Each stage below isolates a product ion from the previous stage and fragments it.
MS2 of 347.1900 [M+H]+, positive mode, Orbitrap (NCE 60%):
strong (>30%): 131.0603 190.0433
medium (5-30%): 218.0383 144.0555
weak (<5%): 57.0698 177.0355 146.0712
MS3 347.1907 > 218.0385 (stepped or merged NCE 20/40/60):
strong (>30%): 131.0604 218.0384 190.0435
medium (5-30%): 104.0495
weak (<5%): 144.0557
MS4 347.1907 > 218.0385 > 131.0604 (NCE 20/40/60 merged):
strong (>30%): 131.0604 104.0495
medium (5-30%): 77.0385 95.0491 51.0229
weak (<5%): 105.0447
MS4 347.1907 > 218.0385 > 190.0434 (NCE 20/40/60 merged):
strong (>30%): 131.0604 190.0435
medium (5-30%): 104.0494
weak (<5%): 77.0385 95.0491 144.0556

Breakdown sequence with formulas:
C18H27N4OS+ -(C8H19N)-> C10H8N3OS+ -(C2HNOS)-> C8H7N2+
C18H27N4OS+ -(C8H19N)-> C10H8N3OS+ -(CO)-> C9H8N3S+
- Molecular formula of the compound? C18H26N4OS
- Suggested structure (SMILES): CCCCNc1nc(SCC(=O)NC(C)CC)nc2ccccc12
